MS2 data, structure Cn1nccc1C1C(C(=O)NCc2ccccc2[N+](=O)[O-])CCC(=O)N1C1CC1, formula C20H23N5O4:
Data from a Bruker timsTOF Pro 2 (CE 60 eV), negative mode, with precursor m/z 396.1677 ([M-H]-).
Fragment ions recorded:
m/z 135.0915 ... 2 C8H11N2-; 133.0408 ... 34 C7H5N2O-; 132.0315 ... 4; 120.0460 ... 69 C7H6NO-; 118.0300 ... 100 C7H4NO-; 117.0454 ... 7 C7H5N2-; 112.0407 ... 12 C5H6NO2-; 105.0351 ... 26 C7H5O-; 102.0339 ... 13 C7H4N-; 93.0353 ... 78 C6H5O-; 92.0274 ... 2; 90.0349 ... 14 C6H4N-; 81.0455 ... 8 C4H5N2-; 70.0306 ... 15 C3H4NO-.
CCS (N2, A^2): 192.6
